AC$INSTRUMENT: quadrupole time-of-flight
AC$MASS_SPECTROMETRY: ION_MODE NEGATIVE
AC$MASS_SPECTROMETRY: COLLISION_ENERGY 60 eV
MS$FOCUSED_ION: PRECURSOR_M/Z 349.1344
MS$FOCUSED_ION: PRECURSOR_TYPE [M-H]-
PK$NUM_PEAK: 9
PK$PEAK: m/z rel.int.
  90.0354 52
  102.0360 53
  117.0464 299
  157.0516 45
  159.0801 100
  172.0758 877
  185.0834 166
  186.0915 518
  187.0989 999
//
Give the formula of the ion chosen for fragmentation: C16H21N4O3S-
Major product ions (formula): 187.0989 C10H11N4-, 185.0834 C10H9N4-, 157.0516 C8H5N4-, 90.0354 C6H4N-
Neutral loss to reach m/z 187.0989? C6H10O3S
Suggest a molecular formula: C16H22N4O3S
Structure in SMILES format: CCc1n[nH]c(-c2ccccc2NS(=O)(=O)CC2CCCCO2)n1
